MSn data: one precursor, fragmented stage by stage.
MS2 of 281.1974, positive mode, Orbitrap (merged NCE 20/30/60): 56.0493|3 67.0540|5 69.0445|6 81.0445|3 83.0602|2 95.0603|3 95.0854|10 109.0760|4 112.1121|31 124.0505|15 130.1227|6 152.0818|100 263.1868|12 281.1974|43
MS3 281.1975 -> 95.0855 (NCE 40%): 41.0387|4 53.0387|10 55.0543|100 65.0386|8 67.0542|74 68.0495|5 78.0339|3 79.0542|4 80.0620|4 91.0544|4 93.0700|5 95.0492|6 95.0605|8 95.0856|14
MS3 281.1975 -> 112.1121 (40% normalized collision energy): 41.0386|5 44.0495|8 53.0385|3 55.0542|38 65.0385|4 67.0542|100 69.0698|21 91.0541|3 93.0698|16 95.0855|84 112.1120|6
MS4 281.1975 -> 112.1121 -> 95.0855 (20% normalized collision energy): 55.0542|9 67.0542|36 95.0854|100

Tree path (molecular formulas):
C14H25N4O2+ -(C7H14N4O2)-> C7H11+
C14H25N4O2+ -(C7H11N3O2)-> C7H14N+ -(H3N)-> C7H11+
1. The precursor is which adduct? [M+H]+
2. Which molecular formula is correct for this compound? C14H24N4O2
3. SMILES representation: CCc1nn(C)cc1NC(=O)NCC1(O)CCCCC1
4. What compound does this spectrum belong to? 3-(3-ethyl-1-methyl-1H-pyrazol-4-yl)-1-[(1-hydroxycyclohexyl)methyl]urea
